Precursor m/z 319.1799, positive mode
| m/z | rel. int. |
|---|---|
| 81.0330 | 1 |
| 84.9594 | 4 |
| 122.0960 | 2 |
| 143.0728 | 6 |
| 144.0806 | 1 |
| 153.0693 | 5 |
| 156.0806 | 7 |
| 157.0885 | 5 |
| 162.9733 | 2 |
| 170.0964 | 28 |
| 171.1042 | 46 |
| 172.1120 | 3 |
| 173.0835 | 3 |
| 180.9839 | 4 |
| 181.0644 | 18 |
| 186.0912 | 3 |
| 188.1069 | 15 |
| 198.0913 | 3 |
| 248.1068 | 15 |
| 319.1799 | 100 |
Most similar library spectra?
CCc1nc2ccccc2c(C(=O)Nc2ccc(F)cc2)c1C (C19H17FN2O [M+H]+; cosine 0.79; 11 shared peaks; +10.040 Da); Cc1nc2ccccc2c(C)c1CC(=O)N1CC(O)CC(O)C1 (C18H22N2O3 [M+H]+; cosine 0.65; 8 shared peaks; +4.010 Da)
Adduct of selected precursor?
[M+H]+
Candidate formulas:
C11H20F2N8O (-0.6 ppm), C13H23F5N2O (-1.4 ppm), C21H22N2O (-1.9 ppm); 10 CHNOPSFCl formulas within 5 ppm
Deduce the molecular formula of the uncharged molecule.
C21H22N2O
List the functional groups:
amide; benzene ring; pyridine
Connectivity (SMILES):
CCc1nc2ccccc2c(C(=O)Nc2c(C)cccc2C)c1C
Which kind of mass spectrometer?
Orbitrap ID-X
Energy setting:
merged NCE 20/30/60
